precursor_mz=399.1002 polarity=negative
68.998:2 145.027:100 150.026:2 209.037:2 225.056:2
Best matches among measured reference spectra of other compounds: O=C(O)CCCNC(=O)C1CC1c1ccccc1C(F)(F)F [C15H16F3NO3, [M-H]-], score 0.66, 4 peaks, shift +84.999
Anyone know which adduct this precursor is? [M-H]-
Which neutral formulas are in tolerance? C12H19ClF2N6O5 (+0.3 ppm), C18H19F3N2O3S (+1.6 ppm), C17H18F2N2O7 (-1.8 ppm), C16H16N8O3S (+2.2 ppm), C10H24ClF2N4O6P (-3.8 ppm); 197 CHNOPSFCl formulas within 10 ppm
MolecularFormula: C18H19F3N2O3S
Count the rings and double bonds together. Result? 9
Which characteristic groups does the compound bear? aniline nitrogen, sulfonamide, benzene ring, morpholine, trifluoromethyl
Compound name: 3-(morpholine-4-sulfonyl)-N-{[2-(trifluoromethyl)phenyl]methyl}aniline
Structural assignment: O=S(=O)(c1cccc(NCc2ccccc2C(F)(F)F)c1)N1CCOCC1
MS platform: Bruker timsTOF Pro 2
Collision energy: 40 eV
Collision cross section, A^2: 184.7
